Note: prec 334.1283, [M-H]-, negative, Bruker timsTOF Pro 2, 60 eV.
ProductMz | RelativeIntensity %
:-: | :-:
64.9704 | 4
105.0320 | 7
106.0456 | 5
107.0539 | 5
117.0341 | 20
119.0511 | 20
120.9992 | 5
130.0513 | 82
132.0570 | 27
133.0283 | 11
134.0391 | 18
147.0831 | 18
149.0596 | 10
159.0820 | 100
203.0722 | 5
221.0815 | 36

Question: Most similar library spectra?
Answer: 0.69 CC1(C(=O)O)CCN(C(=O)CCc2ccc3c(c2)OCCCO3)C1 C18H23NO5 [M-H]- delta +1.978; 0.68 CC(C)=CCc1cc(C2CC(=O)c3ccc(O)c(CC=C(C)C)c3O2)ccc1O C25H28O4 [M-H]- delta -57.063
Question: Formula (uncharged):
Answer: C17H21NO6
Question: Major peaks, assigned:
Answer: 221.0815 C12H13O4-, 159.0820 C11H11O-, 130.0513 C5H8NO3-
Question: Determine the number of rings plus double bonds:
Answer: 8
Question: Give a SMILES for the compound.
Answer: O=C(O)C1COCCN1C(=O)CCc1ccc2c(c1)OCCCO2
